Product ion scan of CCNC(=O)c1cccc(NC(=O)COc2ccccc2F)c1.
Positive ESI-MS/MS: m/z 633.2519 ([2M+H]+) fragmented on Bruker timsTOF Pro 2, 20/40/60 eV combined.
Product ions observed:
strong (>30%): 317.130 [C17H18FN2O3+] 272.072 [C15H11FNO3+]
medium (5-30%): 205.099
weak (<5%): 177.104
Collision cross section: 244.9
